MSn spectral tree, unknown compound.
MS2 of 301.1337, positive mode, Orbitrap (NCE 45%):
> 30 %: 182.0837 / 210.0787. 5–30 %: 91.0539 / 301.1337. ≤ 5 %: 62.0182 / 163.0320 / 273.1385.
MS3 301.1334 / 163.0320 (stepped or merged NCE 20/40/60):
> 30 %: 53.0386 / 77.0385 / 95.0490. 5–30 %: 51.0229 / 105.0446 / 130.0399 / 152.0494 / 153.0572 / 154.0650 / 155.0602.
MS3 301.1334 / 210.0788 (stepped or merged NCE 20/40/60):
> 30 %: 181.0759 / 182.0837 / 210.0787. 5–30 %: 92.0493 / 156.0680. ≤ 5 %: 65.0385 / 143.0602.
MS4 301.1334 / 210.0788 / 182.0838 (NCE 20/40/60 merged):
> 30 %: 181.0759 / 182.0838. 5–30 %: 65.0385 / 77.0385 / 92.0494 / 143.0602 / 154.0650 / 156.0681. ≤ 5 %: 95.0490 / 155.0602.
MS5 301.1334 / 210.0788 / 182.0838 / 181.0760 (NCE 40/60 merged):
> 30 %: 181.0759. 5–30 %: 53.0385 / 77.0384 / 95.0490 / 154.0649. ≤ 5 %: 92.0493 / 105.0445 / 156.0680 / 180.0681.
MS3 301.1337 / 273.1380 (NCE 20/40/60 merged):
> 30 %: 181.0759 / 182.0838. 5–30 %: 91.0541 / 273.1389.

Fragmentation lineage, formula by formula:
C20H17N2O+, minus C7H7 gives C13H10N2O+, minus CO gives C12H10N2+, minus H gives C12H9N2+
C20H17N2O+, minus CO gives C19H17N2+
ADDUCT	[M+H]+
FORMULA	C20H16N2O
SMILES	c1ccc(COc2ccc(-c3nc4ccccc4[nH]3)cc2)cc1
